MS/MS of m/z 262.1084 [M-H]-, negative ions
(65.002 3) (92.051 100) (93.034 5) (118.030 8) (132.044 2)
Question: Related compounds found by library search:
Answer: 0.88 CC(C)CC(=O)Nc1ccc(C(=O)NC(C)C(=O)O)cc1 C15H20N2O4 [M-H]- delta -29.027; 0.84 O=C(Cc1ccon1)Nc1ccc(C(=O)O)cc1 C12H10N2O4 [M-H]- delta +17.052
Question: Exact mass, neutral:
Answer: 263.1158
Question: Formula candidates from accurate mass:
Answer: C14H17NO4 (-0.3 ppm), C11H18FNO5 (-4.7 ppm), C5H16F3N7S (+6.4 ppm); 16 CHNOPSFCl formulas within 10 ppm
Question: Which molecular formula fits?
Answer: C14H17NO4
Question: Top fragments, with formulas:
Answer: 118.030 C7H4NO-; 93.034 C6H5O-; 92.051 C6H6N-
Question: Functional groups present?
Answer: carboxylic acid; amide; methoxy; benzene ring
Question: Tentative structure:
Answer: COC1(CC(=O)Nc2ccc(C(=O)O)cc2)CCC1
Question: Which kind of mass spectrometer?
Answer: Bruker timsTOF Pro 2
Question: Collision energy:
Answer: 60 eV
Question: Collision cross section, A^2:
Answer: 162.9
